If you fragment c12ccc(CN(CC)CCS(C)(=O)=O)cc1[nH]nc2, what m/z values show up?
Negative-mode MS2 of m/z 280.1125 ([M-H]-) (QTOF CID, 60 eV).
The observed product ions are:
63.964 3 O2S-
77.978 18 CH2O2S-
78.987 4 CH3O2S-
93.002 12 C2H5O2S-
130.054 100 C8H6N2-
142.040 10 C8H4N3-
143.060 11 C9H7N2-
156.056 2 C9H6N3-
172.088 3 C10H10N3-
